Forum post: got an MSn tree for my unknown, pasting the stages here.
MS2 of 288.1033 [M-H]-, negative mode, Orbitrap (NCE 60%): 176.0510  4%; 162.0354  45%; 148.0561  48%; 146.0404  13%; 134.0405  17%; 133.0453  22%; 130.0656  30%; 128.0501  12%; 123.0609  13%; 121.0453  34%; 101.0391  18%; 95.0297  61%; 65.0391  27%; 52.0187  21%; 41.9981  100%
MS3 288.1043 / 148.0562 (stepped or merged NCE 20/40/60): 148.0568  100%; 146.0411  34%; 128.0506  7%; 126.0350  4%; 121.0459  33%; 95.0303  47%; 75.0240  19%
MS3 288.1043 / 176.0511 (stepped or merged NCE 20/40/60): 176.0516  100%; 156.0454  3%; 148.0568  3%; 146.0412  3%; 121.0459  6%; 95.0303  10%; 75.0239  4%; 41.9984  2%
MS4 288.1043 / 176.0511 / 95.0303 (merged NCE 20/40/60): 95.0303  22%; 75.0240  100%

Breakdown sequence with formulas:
C16H15FNO3-, minus C7H8O3 gives C9H7FN-
1. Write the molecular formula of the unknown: C16H16FNO3
2. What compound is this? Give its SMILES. O=C(O)c1ccc(F)c2c1CN(C(=O)C1CC=CC1)CC2
